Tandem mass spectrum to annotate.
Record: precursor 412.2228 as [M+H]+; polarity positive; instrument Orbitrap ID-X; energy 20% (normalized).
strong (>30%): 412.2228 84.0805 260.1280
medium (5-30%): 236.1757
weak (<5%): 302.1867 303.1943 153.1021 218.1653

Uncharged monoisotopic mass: 411.2158. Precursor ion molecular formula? C23H30N3O4+. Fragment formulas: 260.1280 C15H18NO3+; 236.1757 C13H22N3O+; 84.0805 C5H10N+. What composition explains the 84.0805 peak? C5H10N+. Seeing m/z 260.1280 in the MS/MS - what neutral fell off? C8H12N2O. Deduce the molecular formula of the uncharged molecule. C23H29N3O4. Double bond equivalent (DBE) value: 11. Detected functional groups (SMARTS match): amide; benzene ring; pyrrolidine. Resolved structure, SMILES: CC(C)(C)c1ccc(OCC2CCN(C(=O)CC3COc4ccccc4O3)C2)nn1.
